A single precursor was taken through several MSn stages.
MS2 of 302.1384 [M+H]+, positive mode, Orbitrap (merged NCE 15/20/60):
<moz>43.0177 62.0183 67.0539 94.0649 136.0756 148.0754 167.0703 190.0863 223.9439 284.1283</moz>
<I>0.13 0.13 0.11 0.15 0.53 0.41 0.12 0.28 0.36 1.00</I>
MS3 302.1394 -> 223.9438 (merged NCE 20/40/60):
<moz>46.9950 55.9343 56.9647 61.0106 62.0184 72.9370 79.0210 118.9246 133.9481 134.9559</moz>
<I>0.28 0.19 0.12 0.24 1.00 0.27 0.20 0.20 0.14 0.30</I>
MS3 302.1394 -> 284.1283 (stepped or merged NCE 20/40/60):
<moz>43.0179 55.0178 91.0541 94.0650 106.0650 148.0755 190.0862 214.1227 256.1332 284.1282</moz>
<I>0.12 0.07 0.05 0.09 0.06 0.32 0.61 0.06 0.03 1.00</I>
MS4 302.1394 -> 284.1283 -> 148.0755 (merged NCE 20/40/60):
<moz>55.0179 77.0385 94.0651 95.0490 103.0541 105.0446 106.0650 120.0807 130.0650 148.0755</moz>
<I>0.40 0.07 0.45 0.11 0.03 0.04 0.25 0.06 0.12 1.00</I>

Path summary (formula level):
C17H20NO4+ -(H2O)-> C17H18NO3+ -(C8H8O2)-> C9H10NO+
{"formula": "C17H19NO4", "smiles": "CC(=O)c1cccc(NC(=O)C2C3CCC(C3)C2C(=O)O)c1"}
